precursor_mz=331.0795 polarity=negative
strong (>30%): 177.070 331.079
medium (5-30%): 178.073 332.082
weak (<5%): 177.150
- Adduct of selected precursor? [M-H]-
- Composition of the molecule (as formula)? C13H20N2O4S2
- Label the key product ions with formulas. 177.070 C6H13N2O2S-
- Connectivity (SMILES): CS(=O)(=O)NC1CCCN(S(=O)(=O)Cc2ccccc2)C1
- So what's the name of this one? N-(1-phenylmethanesulfonylpiperidin-3-yl)methanesulfonamide
- Which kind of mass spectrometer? Bruker timsTOF Pro 2
- Which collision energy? 20 eV
- CCS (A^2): 169.3
